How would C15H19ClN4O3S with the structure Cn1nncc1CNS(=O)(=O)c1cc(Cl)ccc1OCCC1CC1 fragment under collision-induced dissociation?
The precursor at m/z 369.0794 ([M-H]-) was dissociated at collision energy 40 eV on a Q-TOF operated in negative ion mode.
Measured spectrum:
{64.9705;2 79.9812;3 83.0505;2 111.0005;5 125.9876;5 126.9956;100 140.9974;2 141.9831;7 164.9983;6 174.9624;7 187.9582;8 189.9706;2 190.9573;62 205.9682;13 301.0152;5 325.0422;18}
Ion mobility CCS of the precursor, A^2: 183.1
